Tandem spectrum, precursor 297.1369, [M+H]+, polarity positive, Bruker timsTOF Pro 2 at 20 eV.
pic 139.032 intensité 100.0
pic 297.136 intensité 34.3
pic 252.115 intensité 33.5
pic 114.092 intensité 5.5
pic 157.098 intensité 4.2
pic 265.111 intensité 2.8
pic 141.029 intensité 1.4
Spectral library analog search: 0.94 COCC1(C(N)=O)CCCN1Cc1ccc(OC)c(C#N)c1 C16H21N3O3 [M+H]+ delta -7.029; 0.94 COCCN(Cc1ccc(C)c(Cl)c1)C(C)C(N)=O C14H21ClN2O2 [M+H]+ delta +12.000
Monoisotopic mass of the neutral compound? 296.1292
Empirical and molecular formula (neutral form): C15H21ClN2O2
What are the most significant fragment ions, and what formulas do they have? 252.115 C14H19ClNO+, 157.098 C7H13N2O2+, 139.032 C8H8Cl+, 114.092 C6H12NO+
Annotated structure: c1cc(Cl)cc(C)c1CN1CCCC1(COC)C(N)=O
Identity: 1-[(4-chloro-2-methylphenyl)methyl]-2-(methoxymethyl)pyrrolidine-2-carboxamide
